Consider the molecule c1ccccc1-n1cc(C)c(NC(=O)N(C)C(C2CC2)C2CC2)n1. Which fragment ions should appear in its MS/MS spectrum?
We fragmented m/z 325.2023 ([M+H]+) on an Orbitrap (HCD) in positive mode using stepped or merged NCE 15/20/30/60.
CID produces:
> 30 %: 95.085, 67.054 | 5–30 %: 55.054, 93.070, 147.080, 91.054, 200.082, 231.125 | ≤ 5 %: 65.038, 95.049
